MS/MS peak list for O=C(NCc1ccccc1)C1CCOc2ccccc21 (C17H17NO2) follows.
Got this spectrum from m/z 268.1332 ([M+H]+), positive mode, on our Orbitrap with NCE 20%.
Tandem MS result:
91.0541: 100.0 / 108.0806: 15.3 / 133.0647: 29.6 / 190.0862: 4.0 / 223.1117: 52.4 / 268.1331: 11.3
